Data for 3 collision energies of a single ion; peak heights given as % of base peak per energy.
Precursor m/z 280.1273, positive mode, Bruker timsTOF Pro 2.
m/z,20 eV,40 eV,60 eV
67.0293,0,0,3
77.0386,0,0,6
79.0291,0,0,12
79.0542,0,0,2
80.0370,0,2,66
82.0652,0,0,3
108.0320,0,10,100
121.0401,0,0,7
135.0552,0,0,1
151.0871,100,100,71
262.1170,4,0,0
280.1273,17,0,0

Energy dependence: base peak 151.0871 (C8H11N2O+) at low CE -> 108.0320 (C5H4N2O+) at high CE.
Adduct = [M+H]+
Fragments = 151.0871 C8H11N2O+, 108.0320 C5H4N2O+, 80.0370 C4H4N2+, 79.0291 C4H3N2+
Formula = C11H16F3N3O2
Smiles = CC(C)Cc1cc(C(=O)NCC(O)C(F)(F)F)[nH]n1
